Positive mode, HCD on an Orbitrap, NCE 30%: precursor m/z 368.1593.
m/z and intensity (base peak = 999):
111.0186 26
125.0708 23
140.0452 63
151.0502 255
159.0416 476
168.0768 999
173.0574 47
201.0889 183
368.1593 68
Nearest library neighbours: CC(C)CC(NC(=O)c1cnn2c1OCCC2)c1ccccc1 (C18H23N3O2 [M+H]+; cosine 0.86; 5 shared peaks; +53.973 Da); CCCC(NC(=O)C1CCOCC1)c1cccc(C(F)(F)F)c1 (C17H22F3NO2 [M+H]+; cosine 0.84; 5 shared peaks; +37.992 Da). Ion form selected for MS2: [M+H]+. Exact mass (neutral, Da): 367.1508. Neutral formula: C18H20F3N3O2. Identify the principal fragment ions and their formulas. 201.0889 C11H12F3+; 168.0768 C7H10N3O2+; 159.0416 C8H6F3+; 151.0502 C7H7N2O2+; 140.0452 C5H6N3O2+. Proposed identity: N-{2-methyl-1-[3-(trifluoromethyl)phenyl]propyl}-5H,6H,7H-pyrazolo[3,2-b][1,3]oxazine-3-carboxamide. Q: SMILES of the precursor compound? c1(C(=O)NC(c2cccc(C(F)(F)F)c2)C(C)C)cnn2c1OCCC2.
